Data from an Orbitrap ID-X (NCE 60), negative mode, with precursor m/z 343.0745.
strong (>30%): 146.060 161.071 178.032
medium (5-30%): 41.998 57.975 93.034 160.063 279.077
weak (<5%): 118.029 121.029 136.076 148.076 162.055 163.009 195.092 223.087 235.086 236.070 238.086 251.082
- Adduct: [M-H]-
- MolecularFormula: C17H16N2O4S
- Title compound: N-[(2-hydroxy-3,5-dimethylphenyl)carbamothioyl]-1,3-benzodioxole-5-carboxamide
- Suggested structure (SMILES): Cc1cc(C)c(O)c(NC(=S)NC(=O)c2ccc3c(c2)OCO3)c1
